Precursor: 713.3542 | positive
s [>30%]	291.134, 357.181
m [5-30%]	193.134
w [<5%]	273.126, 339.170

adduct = [2M+H]+
neutral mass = 356.1736
formula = C20H24N2O4
fragments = 357.181 C20H25N2O4+; 291.134 C15H19N2O4+; 193.134 C11H17N2O+
groups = carboxylic acid, amide, benzene ring
smiles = CC(C)CNC(=O)c1ccc(NC(=O)C2C3C=CC(C3)C2C(=O)O)cc1
name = 3-({4-[(2-methylpropyl)carbamoyl]phenyl}carbamoyl)bicyclo[2.2.1]hept-5-ene-2-carboxylic acid
instrument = Bruker timsTOF Pro 2
collision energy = 40 eV
ccs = 261.8
